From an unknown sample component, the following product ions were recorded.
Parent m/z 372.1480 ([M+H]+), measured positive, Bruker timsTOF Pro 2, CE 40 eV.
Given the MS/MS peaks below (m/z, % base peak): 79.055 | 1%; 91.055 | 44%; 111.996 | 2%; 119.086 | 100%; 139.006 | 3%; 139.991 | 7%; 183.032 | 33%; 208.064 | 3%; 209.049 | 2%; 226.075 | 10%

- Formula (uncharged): C20H22ClN3O2
- What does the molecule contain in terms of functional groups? amide, benzene ring, pyridine, piperazine, aryl chloride
- Predicted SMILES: O=C(N1CCN(C(=O)c2ccc(Cl)cn2)CC1)C(C)(C)c1ccccc1
